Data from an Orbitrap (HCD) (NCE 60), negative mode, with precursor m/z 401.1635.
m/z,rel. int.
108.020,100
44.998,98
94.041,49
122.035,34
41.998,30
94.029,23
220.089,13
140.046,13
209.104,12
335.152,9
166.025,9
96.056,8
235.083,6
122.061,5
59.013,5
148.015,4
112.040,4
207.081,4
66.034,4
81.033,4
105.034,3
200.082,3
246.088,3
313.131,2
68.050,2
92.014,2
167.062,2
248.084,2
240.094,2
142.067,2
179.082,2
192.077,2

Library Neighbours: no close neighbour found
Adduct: [M+HCOO]-
Formula: C16H22F2N4O3
Smiles: O=C(Nc1ccn(CC(=O)N2CCOCC2)n1)C1CCC(F)(F)CC1
Name: 4,4-difluoro-N-{1-[2-(morpholin-4-yl)-2-oxoethyl]-1H-pyrazol-3-yl}cyclohexane-1-carboxamide
